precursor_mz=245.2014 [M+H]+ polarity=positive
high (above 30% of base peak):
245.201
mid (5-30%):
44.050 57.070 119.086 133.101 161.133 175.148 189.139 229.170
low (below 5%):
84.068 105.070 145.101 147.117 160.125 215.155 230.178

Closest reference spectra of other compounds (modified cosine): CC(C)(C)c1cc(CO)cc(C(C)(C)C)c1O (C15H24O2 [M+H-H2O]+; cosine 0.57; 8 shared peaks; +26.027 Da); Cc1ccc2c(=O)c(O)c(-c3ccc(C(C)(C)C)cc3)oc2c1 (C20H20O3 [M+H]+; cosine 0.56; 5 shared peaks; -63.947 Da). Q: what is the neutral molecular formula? C16H24N2. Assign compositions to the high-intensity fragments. 229.170 C15H21N2+; 189.139 C12H17N2+; 175.148 C13H19+; 57.070 C4H9+; 44.050 C2H6N+. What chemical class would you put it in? Benzene and substituted derivatives / Phenylpropanes. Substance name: xylometazoline. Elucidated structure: Cc1cc(C(C)(C)C)cc(C)c1CC1=NCCN1. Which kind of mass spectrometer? Orbitrap ID-X. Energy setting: stepped or merged NCE 15/20/60.
